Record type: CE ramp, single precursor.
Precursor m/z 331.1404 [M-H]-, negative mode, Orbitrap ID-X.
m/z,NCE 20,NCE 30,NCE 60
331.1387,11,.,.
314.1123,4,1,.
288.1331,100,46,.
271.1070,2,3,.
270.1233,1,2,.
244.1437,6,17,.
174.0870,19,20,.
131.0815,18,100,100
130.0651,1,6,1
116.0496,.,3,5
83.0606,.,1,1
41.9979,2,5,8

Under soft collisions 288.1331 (C15H18N3O3-) leads; under hard collisions 131.0815 (C5H11N2O2-) leads.
Fragments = 288.1331 C15H18N3O3-, 244.1437 C14H18N3O-, 174.0870 C6H12N3O3-, 131.0815 C5H11N2O2-
Formula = C16H20N4O4
Smiles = NC(=O)NCCCC(NC(=O)Cn1ccc2ccccc21)C(=O)O
Name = EiM08-11096
